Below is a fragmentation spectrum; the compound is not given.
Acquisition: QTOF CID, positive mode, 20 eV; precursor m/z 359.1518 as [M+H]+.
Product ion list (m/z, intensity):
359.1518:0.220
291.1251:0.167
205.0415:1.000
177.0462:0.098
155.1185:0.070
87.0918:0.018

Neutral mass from [M+H]+: 359.1518 - 1.0073 = 358.1445 Da.
Of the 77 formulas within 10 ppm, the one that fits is C18H19FN4O3 (+1.1 ppm, RDBE 11).
So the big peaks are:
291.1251 C14H16FN4O2+, loss of C4H4O
205.0415 C10H6FN2O2+, loss of C8H14N2O
177.0462 C9H6FN2O+, loss of C9H14N2O2
155.1185 C8H15N2O+, loss of C10H5FN2O2
Answer: C18H19FN4O3, O=C(Cn1cnc2cccc(F)c2c1=O)N1CCN(C(=O)C2CC2)CC1
